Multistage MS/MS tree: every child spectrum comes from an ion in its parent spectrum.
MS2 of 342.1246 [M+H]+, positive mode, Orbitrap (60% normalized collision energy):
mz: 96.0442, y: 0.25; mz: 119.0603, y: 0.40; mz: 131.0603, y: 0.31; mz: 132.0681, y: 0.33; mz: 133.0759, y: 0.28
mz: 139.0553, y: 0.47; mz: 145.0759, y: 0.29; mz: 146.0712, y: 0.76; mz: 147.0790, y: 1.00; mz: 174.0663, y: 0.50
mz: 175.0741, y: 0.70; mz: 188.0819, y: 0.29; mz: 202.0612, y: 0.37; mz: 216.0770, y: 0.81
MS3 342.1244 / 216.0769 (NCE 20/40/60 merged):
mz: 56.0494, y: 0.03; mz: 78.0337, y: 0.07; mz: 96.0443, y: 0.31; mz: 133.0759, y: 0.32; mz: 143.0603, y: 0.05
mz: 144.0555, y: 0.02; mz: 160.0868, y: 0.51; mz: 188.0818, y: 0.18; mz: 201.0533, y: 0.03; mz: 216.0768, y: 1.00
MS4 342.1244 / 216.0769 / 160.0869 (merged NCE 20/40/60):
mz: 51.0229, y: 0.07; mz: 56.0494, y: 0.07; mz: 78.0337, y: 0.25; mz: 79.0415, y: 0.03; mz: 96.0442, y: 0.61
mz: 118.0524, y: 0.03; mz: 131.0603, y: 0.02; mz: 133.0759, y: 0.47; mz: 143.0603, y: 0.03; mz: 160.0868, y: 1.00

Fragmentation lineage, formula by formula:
C18H17FN3O3+, minus C7H7FO gives C11H10N3O2+, minus C2O2 gives C9H10N3+
Write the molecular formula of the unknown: C18H16FN3O3
Any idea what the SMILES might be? Cc1nc2ccccn2c(=O)c1NC(=O)C(C)Oc1ccccc1F
